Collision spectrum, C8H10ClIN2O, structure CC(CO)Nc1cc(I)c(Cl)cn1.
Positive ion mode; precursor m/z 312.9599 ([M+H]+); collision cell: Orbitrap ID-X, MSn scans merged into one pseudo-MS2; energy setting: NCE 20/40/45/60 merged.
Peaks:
Peak m/z | Abund | annotation
:-: | :-: | :-:
41.0386 | 27 | C3H5+
52.0181 | 33 | 
59.0491 | 79 | C3H7O+
66.0337 | 141 | 
93.0447 | 324 | C5H5N2+
99.9948 | 40 | 
101.0026 | 203 | 
127.0057 | 85 | C5H4ClN2+
128.0135 | 887 | 
132.0681 | 31 | C8H8N2+
133.0760 | 82 | C8H9N2+
153.0213 | 55 | C7H6ClN2+
167.0370 | 81 | C8H8ClN2+
168.0448 | 517 | C8H9ClN2+
253.9103 | 37 | 
254.9179 | 999 | C5H5ClIN2+
294.9494 | 202 | C8H9ClIN2+
312.9601 | 957 | C8H11ClIN2O+
